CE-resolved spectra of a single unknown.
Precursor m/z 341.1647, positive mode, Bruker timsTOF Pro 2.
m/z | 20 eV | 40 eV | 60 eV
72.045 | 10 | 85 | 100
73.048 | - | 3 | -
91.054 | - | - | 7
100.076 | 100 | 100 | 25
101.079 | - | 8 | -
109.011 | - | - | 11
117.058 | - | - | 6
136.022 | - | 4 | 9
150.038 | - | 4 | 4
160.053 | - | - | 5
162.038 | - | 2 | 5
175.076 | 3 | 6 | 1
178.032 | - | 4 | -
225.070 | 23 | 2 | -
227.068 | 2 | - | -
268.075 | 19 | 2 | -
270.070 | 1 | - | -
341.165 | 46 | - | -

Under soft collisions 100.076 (C5H10NO+) leads; under hard collisions 72.045 (C3H6NO+) leads.
Adduct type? [M+H]+. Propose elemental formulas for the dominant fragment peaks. 268.075 C11H14N3O3S+; 225.070 C10H13N2O2S+; 100.076 C5H10NO+; 72.045 C3H6NO+. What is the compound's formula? C15H24N4O3S. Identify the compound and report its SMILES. CCN(CC)C(=O)N1CCN(c2ccccc2S(N)(=O)=O)CC1.
